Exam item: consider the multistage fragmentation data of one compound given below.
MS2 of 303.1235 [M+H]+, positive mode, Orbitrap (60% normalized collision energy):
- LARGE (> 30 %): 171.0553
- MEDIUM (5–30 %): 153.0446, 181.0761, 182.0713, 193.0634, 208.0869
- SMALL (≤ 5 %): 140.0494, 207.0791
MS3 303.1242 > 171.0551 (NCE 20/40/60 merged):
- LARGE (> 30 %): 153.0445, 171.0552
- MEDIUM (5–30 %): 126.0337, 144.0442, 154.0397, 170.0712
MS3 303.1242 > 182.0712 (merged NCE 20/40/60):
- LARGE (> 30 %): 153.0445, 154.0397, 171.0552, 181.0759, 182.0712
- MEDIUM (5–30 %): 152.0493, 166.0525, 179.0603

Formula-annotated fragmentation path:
C18H15N4O+ -(C7H7NO)-> C11H8N3+
Which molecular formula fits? C18H14N4O
2D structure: N#Cc1cc(N2CC(Oc3ccncc3)C2)nc2ccccc12
